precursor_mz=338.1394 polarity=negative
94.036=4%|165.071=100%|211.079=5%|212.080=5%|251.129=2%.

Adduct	[M-H]-
Formula	C20H21NO4
Fragments	165.071 C13H9-
Smiles	O=C(O)CC1CN(C(=O)c2ccccc2Cc2ccccc2)CCO1
Instrument	Bruker timsTOF Pro 2
Collision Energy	40 eV
Ccs	190.4
